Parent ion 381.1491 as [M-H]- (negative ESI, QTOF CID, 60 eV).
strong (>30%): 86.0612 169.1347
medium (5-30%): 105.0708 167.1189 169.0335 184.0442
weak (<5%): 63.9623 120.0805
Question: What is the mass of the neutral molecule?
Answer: 382.1562
Question: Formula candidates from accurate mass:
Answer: C18H26N2O5S (+0.3 ppm), C20H24F2O5 (-7.3 ppm), C13H23F5N2O5 (+9.6 ppm); 105 CHNOPSFCl formulas within 10 ppm
Question: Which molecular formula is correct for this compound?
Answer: C18H26N2O5S
Question: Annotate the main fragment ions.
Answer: 169.1347 C9H17N2O-; 167.1189 C9H15N2O-; 86.0612 C4H8NO-
Question: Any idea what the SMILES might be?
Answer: O=S(=O)(c1ccc(C)c(C(=O)O)c1C)N1CCCC(NC(=O)C(C)C)C1
